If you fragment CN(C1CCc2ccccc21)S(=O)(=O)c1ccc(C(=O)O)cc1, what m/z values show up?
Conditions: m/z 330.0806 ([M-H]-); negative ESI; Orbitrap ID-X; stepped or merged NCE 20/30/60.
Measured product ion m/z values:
63.962: 332 | 64.970: 505 | 139.993: 284 | 141.001: 999 | 169.020: 35 | 170.028: 235 | 210.059: 249 | 286.090: 104 | 330.080: 469
